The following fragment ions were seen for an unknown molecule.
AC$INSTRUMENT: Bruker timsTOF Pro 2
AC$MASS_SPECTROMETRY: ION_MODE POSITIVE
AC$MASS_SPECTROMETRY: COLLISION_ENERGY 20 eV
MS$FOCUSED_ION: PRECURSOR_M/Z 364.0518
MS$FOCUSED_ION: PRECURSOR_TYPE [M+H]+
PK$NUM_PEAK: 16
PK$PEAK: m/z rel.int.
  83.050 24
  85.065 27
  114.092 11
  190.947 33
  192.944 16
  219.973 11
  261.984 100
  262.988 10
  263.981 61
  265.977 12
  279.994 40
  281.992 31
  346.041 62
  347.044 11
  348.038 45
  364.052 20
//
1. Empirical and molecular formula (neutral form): C15H16Cl2FNO4
2. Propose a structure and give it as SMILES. C1COCCC1N(CCC(=O)O)C(=O)c1cc(F)c(Cl)cc1Cl
